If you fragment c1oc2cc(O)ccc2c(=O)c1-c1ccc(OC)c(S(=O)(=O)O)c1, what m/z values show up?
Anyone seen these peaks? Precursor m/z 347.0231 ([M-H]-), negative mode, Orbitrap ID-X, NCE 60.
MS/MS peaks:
331.9983;3 (C15H8O7S-),304.0038;41 (C14H8O6S-),276.0090;2,268.0368;34,267.0289;10,252.0419;15 (C15H8O4-),251.0341;8 (C15H7O4-),240.0421;19,239.0342;23,224.0472;69 (C14H8O3-),223.0393;7 (C14H7O3-),212.0473;3,211.0394;17,196.0524;17,195.0445;6,184.0524;2,148.0162;16,132.0212;3 (C8H4O2-),80.9648;3 (HO3S-),79.9570;100 (O3S-)
